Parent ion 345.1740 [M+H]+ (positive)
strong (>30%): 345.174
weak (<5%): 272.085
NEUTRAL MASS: 344.1671
FORMULA: C18H24N4OS
GROUPS: amide; pyrrolidine; thiophene; pyrimidine
SMILES: O=C(NC(C)(C)C)C1CCN(c2ncnc3sc4c(c23)CCC4)C1
INSTRUMENT: Orbitrap ID-X
COLLISION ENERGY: 20% (normalized)
